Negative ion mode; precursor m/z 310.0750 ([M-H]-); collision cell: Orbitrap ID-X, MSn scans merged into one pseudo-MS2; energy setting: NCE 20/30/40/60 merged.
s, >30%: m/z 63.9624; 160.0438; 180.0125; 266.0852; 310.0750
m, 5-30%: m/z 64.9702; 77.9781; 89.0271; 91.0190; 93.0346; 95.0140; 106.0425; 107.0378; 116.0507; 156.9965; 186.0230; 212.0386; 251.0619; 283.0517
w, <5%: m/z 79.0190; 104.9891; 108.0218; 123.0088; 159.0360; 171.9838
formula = C14H17NO5S
smiles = COc1cc(C(=O)O)ccc1S(=O)(=O)NC1CC=CCC1
name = 4-[(cyclohex-3-en-1-yl)sulfamoyl]-3-methoxybenzoic acid
